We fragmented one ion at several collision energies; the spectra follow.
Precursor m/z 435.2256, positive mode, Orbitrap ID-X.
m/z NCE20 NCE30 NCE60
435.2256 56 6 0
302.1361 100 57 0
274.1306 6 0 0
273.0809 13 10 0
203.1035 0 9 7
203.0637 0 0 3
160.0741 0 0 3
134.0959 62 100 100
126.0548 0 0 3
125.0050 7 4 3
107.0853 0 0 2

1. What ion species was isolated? [M+H]+
2. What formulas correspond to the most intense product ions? 302.1361 C13H16N7O2+
3. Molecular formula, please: C22H26N8O2
4. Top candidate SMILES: C1CN(C(=O)C2CC(=O)N(c3ccc(C)c(C)c3)C2)CCN1c1ncnc2c1nnn2C
